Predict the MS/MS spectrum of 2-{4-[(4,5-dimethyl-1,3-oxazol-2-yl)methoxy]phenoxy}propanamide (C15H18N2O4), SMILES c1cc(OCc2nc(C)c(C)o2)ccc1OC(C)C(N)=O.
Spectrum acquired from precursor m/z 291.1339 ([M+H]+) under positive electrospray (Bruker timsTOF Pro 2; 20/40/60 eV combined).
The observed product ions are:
#1 68.050|3 (C4H6N+)
#2 69.034|4
#3 110.060|100 (C6H8NO+)
#4 111.068|36 (C6H9NO+)
#5 219.089|2
#6 246.113|7 (C14H16NO3+)
#7 291.134|6 (C15H19N2O4+)
CCS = 162.0
